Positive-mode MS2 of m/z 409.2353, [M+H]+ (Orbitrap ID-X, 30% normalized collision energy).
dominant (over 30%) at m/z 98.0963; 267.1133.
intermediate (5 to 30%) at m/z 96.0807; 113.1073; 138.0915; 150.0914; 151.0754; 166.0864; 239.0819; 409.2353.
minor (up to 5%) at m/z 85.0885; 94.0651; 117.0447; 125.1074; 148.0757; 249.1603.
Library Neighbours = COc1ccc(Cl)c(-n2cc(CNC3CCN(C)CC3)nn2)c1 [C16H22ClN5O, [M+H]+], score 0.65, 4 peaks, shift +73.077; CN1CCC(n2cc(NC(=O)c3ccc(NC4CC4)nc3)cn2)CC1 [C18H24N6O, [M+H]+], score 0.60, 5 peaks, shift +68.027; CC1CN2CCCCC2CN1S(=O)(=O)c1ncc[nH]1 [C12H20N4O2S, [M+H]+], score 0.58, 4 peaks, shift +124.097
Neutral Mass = 408.2274
Formula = C22H28N6O2
Rdbe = 12
Smiles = CCOc1cc(CNCC2CCNCC2)ccc1Oc1nnnn1-c1ccccc1
